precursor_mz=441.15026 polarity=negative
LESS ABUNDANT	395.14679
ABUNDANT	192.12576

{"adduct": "[M+HCOO]-", "candidate_formulas": "C17H19F3N6O2 (-0.3 ppm), C19H22F6O2 (-0.9 ppm), C20H21FN6S (-3.0 ppm), C11H24N8O6S (-4.8 ppm); 70 CHNOPSFCl formulas within 5 ppm", "formula": "C17H19F3N6O2", "precursor_ion": "C18H20F3N6O4-", "fragments": "395.14679 C17H18F3N6O2-, 192.12576 C9H14N5-", "smiles": "CN1CCN(c2cc(NC(=O)Nc3ccc(OC(F)(F)F)cc3)ncn2)CC1", "instrument": "Orbitrap ID-X", "collision_energy": "NCE 20"}
